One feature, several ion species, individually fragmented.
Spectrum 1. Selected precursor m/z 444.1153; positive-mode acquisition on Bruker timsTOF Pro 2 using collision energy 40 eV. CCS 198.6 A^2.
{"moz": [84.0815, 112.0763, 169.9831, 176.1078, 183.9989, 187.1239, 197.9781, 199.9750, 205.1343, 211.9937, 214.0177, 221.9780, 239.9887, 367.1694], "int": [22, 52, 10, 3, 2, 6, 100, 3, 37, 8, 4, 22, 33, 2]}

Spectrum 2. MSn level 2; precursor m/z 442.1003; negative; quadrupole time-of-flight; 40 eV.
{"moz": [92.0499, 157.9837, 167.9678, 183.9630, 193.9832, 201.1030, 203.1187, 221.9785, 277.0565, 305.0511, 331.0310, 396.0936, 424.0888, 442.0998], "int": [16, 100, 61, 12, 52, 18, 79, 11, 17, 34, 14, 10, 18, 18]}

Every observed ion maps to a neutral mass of 443.1080 from 444.1153 as [M+H]+, 443.1076 from 442.1003 as [M-H]-.
{"formula": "C22H22ClN3O3S", "fragments": "from the [M-H]- precursor, 305.0511 C15H14ClN2OS-; 203.1187 C12H15N2O-; 193.9832 C9H5ClNS-; 167.9678 C7H3ClNS-; 157.9837 C6H5ClNS-", "smiles": "O=C(Nc1ccccc1)C1CCCN(C(=O)CC2Sc3ccc(Cl)cc3NC2=O)C1"}
